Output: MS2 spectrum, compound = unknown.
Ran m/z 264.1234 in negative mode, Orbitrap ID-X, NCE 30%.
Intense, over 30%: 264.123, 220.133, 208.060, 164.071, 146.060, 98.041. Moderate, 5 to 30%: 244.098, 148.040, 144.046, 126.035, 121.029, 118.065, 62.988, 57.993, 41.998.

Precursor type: [M-H]-. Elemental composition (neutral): C14H19NO4. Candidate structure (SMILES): CC(NC(=O)OC(C)(C)C)c1ccc(C(=O)O)cc1.
